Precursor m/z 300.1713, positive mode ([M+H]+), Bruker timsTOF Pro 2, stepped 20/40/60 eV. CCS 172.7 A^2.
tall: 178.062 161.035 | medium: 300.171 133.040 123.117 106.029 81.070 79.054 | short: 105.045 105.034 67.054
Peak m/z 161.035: C8H5N2O2+. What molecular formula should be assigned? C17H21N3O2. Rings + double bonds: 9. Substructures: amide, phenol, benzene ring, pyrazole. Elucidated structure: O=C(NC1C2CCCC1CCC2)c1n[nH]c2ccc(O)cc12. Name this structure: N-{bicyclo[3.3.1]nonan-9-yl}-5-hydroxy-1H-indazole-3-carboxamide.
